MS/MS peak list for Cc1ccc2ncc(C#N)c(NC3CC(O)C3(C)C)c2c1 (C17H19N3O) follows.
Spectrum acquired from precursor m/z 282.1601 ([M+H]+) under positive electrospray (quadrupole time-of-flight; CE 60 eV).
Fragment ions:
5–30 %: 116.051	167.060 [C11H7N2+] | > 30 %: 103.055	130.065	140.050 [C10H6N+]	142.054	169.064	182.074	183.082	184.087 [C11H10N3+]
Collision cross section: 170.2
